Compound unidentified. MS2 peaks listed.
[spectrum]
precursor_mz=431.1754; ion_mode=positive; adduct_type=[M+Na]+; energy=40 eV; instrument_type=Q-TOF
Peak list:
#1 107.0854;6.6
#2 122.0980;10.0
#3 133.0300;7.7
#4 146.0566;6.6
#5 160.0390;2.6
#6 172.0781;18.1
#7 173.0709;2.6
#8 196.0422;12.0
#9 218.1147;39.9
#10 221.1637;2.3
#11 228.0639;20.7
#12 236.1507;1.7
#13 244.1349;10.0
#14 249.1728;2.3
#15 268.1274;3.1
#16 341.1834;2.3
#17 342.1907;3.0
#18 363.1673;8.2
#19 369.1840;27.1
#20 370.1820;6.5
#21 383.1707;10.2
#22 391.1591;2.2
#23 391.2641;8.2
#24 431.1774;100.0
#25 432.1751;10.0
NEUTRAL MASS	408.1861
PRECURSOR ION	C21H26F2N2NaO4+
FRAGMENTS	383.1707 C20H25FN2NaO3+, 369.1840 C21H25N2O4+, 363.1673 C20H24N2NaO3+, 218.1147 C11H17NNaO2+, 107.0854 C8H11+
FORMULA	C21H26F2N2O4
RDBE	9
GROUPS	amide, benzene ring, pyrrolidine
SMILES	O=C(C1CCCN1C(=O)c1ccccc1OC(F)F)N1CC(C2CCOCC2)C1
